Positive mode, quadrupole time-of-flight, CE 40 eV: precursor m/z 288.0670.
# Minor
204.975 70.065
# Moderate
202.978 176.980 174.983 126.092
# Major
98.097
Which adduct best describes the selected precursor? [M+H]+. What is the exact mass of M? 287.0592. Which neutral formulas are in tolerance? C12H15Cl2N3O (+1.8 ppm), C12H11F2NO5 (-2.8 ppm), C9H11FN5O3P (+4.8 ppm); 46 CHNOPSFCl formulas within 10 ppm. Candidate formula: C12H15Cl2N3O. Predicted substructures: amide; tertiary amine; pyridine; piperidine; aryl chloride. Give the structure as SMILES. O=C(CN1CCCCC1)Nc1ncc(Cl)cc1Cl.
